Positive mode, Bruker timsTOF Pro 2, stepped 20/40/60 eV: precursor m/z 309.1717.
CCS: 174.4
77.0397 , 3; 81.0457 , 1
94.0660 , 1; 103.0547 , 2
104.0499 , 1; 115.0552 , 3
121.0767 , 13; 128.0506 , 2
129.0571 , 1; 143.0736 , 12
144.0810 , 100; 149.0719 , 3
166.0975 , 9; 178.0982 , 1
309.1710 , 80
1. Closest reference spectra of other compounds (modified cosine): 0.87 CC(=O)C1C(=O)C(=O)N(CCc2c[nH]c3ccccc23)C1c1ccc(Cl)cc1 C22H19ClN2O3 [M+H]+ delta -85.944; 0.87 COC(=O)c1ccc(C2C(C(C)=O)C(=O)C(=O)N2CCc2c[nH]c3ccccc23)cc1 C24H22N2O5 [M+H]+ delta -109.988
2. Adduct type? [M+H]+
3. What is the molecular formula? C18H20N4O
4. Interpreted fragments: 144.0810 C10H10N+; 143.0736 C10H9N+; 121.0767 C7H9N2+
5. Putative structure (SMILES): Cc1cc2cc(CNC(=O)C3CCn4cncc4C3)ccc2[nH]1
